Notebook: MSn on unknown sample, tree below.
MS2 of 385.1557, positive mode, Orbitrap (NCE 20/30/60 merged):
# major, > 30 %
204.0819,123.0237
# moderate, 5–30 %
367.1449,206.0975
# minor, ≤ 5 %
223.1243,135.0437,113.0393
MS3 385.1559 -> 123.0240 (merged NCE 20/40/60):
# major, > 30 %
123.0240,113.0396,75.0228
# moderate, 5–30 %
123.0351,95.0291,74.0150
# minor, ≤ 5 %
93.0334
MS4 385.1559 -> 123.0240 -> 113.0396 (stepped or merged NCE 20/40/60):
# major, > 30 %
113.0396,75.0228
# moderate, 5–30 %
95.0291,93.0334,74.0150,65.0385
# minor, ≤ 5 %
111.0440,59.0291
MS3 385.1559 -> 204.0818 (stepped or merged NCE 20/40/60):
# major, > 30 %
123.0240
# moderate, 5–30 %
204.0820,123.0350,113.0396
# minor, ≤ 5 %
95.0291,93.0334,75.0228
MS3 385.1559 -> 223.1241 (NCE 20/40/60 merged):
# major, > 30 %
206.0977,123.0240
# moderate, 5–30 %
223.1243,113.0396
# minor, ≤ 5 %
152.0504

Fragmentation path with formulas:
C21H22FN2O4+ -(C14H18N2O3)-> C7H4FO+
C21H22FN2O4+ -(C9H11NO3)-> C12H11FNO+
C21H22FN2O4+ -(C9H6O3)-> C12H16FN2O+
Adduct: [M+H]+
Formula: C21H21FN2O4
Smiles: O=C(Cc1cccc(C(=O)O)c1)NC1CCN(C(=O)c2ccccc2F)CC1
